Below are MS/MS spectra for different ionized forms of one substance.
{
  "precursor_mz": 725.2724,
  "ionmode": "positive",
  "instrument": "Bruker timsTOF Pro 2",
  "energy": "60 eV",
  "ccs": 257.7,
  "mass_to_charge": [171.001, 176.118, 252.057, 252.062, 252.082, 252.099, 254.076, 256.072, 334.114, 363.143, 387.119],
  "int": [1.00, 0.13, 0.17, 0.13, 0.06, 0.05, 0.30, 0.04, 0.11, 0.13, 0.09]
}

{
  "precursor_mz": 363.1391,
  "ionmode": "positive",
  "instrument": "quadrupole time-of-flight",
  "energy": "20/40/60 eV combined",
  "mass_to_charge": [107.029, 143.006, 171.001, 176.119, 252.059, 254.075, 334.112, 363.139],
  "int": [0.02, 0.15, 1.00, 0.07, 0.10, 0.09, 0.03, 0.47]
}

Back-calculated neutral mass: 362.1326 from 725.2724 as [2M+H]+, 362.1318 from 363.1391 as [M+H]+.
Composition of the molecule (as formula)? C18H20ClFN4O
What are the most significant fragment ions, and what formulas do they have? from the [M+H]+ precursor, 254.075 C13H14ClFNO+; 252.059 C13H12ClFNO+; 176.119 C10H14N3+; 171.001 C8H5ClFO+; 143.006 C7H5ClF+
Can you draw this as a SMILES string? Cc1ccc(C(=O)N2CCC(n3ncc4c3CNC4)CC2)c(F)c1Cl
